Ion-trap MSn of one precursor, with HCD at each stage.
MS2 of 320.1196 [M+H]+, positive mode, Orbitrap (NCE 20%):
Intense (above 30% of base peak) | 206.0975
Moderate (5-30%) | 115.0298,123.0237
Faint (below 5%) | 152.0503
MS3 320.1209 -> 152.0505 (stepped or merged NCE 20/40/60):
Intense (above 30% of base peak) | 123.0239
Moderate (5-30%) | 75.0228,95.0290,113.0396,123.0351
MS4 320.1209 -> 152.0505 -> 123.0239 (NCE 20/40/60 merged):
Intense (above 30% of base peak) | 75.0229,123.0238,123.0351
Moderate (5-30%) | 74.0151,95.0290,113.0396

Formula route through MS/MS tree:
C16H16F2N3O2+ -(C8H9FN2O)-> C8H7FNO+ -(CH3N)-> C7H4FO+
{"formula": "C16H15F2N3O2", "smiles": "O=C(c1ccccc1F)N1CCC(Oc2ncc(F)cn2)CC1"}
